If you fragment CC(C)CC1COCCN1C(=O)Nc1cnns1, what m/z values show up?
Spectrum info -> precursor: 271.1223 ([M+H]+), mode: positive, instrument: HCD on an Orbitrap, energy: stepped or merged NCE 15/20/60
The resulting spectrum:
>30%: 271.122 55.054 144.138 | 5-30%: 114.055 127.991 83.085 70.028 88.039 44.049 71.990 58.065 | <5%: 86.060
